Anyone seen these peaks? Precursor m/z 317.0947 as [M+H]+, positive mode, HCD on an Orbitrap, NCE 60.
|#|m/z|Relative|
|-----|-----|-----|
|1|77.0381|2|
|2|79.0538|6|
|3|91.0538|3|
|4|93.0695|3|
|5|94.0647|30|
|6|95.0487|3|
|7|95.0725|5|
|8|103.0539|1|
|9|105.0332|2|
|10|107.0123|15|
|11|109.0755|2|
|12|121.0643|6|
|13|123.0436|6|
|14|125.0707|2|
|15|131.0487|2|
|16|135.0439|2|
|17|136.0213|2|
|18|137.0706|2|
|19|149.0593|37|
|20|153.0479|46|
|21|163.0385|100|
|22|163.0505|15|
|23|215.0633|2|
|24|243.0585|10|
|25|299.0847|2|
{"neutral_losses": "C3H6O2 (C3H6O2 (methyl acetate or propionic acid)) to 243.0585", "formula": "C16H16N2O3S", "smiles": "Cc1cc(C)nc(SCC(=O)c2ccc3c(c2)OCCO3)n1"}
